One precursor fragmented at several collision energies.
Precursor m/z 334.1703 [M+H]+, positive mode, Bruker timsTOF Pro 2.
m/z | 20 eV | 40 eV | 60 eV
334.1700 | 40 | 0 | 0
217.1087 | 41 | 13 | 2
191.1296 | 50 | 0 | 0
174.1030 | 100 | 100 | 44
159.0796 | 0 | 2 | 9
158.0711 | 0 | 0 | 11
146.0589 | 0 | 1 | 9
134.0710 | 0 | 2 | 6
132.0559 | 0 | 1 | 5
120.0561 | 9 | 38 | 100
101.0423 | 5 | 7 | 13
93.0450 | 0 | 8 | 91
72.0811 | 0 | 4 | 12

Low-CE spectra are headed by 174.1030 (C10H12N3+); high-CE spectra are headed by 120.0561 (C6H6N3+).
Annotated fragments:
217.1087 C11H13N4O+, 191.1296 C10H15N4+, 174.1030 C10H12N3+, 158.0711 C9H8N3+, 120.0561 C6H6N3+, 101.0423 C5H9S+, 93.0450 C5H5N2+, 72.0811 C4H10N+
Give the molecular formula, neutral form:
C16H23N5OS
SMILES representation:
CC(C)C(NC(=O)NC1CCCSC1)c1nnc2ccccn12
